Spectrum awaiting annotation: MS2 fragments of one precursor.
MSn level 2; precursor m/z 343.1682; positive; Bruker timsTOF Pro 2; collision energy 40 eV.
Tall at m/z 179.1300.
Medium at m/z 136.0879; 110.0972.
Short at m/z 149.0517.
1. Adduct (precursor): [M+H]+
2. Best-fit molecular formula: C17H19FN6O
3. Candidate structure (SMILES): Fc1ccccc1-c1noc(CN2CCCC(Cn3cncn3)C2)n1
